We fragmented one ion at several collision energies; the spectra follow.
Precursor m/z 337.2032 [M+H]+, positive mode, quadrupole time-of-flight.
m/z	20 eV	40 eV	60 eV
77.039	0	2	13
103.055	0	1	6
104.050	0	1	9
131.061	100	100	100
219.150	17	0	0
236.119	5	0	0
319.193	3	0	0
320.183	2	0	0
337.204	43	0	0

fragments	219.150 C13H19N2O+; 131.061 C8H7N2+; 77.039 C6H5+
formula	C20H24N4O
smiles	Cc1ccc(NCc2cccc3cn[nH]c23)cc1NC(=O)C(C)(C)C
